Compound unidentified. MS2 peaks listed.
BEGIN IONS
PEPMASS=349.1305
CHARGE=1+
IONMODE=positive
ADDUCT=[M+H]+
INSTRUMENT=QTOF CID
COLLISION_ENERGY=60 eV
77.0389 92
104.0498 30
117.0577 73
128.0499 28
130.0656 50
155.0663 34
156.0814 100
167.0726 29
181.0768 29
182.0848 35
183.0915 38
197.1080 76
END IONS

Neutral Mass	348.1222
Precursor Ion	C19H17N4O3+
Fragments	197.1080 C13H13N2+; 183.0915 C12H11N2+; 182.0848 C12H10N2+; 104.0498 C7H6N+; 77.0389 C6H5+
Diagnostic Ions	77.0389 = phenyl
Formula	C19H16N4O3
Rdbe	14
Groups	benzene ring, furan, pyrazole
Smiles	O=c1oc(-c2ccco2)nn1Cc1nn(-c2ccccc2)c2c1CCC2
